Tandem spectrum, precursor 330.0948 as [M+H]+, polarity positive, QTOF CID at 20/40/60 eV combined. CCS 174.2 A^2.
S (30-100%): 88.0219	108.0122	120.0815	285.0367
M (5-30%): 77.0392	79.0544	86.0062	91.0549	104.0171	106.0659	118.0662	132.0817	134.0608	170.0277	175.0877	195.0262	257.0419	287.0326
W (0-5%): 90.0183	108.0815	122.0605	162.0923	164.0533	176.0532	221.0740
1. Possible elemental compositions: C13H19N3O3S2 (+2.2 ppm), C16H10F3N5 (-4.0 ppm), C8H17F2N7OS2 (-8.8 ppm), C10H21Cl2N5OS (+9.5 ppm); 66 CHNOPSFCl formulas within 10 ppm
2. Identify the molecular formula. C13H19N3O3S2
3. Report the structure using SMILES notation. Cc1cccc(NC(=O)C2CSCN2S(=O)(=O)N(C)C)c1
